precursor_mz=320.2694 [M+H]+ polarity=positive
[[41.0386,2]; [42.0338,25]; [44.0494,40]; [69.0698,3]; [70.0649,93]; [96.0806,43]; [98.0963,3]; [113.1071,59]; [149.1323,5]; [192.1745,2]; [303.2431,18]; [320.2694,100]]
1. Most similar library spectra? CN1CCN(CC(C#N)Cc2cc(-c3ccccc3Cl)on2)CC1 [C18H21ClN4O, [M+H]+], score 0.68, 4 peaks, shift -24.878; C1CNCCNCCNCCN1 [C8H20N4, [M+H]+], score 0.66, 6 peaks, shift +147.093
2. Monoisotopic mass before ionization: 319.2624
3. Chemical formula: C19H33N3O
4. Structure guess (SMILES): CN(CC12CC3CC(CC(C3)C1)C2)C(=O)CN1CCC(N)CC1
5. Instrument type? Orbitrap ID-X, MSn scans merged into one pseudo-MS2
6. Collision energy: stepped or merged NCE 20/40/45/60
